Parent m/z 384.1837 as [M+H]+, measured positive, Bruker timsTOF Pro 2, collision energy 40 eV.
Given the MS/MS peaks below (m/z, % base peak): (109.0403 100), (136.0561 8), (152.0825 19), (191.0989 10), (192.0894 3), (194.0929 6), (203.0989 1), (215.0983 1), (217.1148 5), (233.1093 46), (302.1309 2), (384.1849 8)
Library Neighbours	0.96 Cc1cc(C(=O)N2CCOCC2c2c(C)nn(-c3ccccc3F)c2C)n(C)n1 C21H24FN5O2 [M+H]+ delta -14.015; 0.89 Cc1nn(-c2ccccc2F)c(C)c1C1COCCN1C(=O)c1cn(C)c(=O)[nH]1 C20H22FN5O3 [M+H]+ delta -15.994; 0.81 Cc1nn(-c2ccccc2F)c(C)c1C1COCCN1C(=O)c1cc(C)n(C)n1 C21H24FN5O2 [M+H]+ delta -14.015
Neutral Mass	383.1758
Formula	C20H22FN5O2
Smiles	c1(C2COCCN2C(=O)c2ccnn2C)c(C)nn(-c2ccccc2F)c1C
